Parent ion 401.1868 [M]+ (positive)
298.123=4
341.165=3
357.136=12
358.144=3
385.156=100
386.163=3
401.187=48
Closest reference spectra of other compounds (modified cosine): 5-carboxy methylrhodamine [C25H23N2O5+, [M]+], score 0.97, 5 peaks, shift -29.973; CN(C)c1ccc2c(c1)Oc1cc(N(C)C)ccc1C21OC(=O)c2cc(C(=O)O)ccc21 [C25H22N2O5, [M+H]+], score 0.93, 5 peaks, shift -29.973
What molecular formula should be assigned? C25H25N2O3+
Fragmentation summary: 386.163 C24H22N2O3+; 385.156 C24H21N2O3+; 358.144 C23H20NO3+; 357.136 C23H19NO3+; 298.123 C21H16NO+
functional_groups: ester, methoxy, aniline nitrogen, benzene ring
Library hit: TMRM
Candidate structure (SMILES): C(=O)(OC)c1ccccc1-c1c2ccc(=[N+](C)C)cc-2oc2cc(N(C)C)ccc12
Instrument: Orbitrap ID-X
Collision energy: 60% (normalized)
